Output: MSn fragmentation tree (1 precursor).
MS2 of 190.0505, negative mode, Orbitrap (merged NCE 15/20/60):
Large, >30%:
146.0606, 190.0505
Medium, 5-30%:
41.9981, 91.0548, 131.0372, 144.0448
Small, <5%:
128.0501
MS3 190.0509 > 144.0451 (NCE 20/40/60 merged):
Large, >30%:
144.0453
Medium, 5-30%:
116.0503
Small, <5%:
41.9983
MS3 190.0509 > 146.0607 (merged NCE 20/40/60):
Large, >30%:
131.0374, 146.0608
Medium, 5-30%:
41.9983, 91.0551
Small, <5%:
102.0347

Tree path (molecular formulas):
C10H8NO3- -(CH2O2)-> C9H6NO-
C10H8NO3- -(CO2)-> C9H8NO-
- which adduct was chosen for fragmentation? [M-H]-
- Which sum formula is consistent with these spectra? C10H9NO3
- Propose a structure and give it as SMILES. O=C(O)CN1Cc2ccccc2C1=O
